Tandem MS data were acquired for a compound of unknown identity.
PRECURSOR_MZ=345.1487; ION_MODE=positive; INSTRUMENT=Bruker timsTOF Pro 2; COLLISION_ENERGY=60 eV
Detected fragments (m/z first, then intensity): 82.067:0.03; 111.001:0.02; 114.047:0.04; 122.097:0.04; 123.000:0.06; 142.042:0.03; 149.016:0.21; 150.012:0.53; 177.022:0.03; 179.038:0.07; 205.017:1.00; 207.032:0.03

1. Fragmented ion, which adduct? [M+H]+
2. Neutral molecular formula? C18H21ClN4O
3. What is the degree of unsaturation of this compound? 10
4. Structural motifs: amide, tertiary amine, benzene ring, pyrrolidine, pyrazole, aryl chloride
5. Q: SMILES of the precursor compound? O=C(NCC1CCN(C2CC2)C1)c1cc(-c2ccccc2Cl)[nH]n1
